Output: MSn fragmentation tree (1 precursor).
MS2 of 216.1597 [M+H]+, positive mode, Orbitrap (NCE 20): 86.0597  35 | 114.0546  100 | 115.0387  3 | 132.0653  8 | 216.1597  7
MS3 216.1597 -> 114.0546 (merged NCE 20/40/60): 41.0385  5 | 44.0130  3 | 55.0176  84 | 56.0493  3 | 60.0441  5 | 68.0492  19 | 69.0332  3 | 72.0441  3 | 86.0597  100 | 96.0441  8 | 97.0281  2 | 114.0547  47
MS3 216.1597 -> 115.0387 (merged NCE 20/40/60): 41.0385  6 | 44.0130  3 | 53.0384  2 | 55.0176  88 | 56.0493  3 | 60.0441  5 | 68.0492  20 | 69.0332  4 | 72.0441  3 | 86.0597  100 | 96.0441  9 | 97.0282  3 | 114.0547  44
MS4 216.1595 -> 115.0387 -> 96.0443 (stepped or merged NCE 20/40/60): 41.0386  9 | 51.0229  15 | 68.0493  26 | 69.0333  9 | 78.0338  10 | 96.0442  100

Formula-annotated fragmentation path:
C11H22NO3+ -(C6H14O)-> C5H8NO2+
C11H22NO3+ -(C6H15N)-> C5H7O3+
{"formula": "C11H21NO3", "smiles": "CCCCCCOC(=O)CCC(=O)CN", "name": "Hexaminolevulinate"}
